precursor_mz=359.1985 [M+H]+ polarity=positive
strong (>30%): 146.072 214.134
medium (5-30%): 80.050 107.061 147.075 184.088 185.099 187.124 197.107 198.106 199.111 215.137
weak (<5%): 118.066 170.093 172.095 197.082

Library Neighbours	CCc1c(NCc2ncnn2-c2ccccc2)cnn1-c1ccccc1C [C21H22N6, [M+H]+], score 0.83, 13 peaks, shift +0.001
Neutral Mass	358.1906
Formula	C21H22N6
Fragments	214.134 C13H16N3+, 197.107 C13H13N2+, 187.124 C12H15N2+, 184.088 C11H10N3+, 146.072 C8H8N3+
Groups	benzene ring, pyrazole
Smiles	CCc1c(NCc2nncn2-c2ccccc2)cnn1-c1ccccc1C
Instrument	Bruker timsTOF Pro 2
Collision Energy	40 eV
Ccs	190.3
